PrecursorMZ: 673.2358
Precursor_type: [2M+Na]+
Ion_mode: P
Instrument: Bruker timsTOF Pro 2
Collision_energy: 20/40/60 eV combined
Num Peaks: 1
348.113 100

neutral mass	325.1227
formula	C18H16FN3O2
